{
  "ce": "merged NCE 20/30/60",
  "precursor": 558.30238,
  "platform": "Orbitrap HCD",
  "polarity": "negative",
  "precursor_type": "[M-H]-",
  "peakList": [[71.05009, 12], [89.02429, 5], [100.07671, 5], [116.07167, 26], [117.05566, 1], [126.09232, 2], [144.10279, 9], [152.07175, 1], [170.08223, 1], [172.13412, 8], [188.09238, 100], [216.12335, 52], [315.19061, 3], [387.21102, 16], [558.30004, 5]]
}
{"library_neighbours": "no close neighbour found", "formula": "C26H45N3O10", "fragments": "216.12335 C10H18NO4-; 188.09238 C8H14NO4-; 144.10279 C7H14NO2-; 116.07167 C5H10NO2-; 71.05009 C4H7O-", "groups": "carboxylic acid; ester; amide; alcohol", "smiles": "CC(O)C(=O)NC(C(=O)OC(C(=O)NC(C(=O)OC(C)C(=O)NC(C(=O)O)C(C)C)C(C)C)C(C)C)C(C)C"}
